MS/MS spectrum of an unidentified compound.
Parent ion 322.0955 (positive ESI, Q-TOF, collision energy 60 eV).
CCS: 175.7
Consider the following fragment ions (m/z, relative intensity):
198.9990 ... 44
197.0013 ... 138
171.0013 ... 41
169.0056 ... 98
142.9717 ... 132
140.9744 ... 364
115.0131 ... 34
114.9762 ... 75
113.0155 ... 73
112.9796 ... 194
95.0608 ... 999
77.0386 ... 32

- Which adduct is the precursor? [M+H]+
- what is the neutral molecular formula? C15H16ClN3O3
- Key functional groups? amide, benzene ring, pyrazole, aryl chloride
- Inferred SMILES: CN(Cc1cnn(C)c1)C(=O)c1cc(Cl)c2c(c1)OCCO2
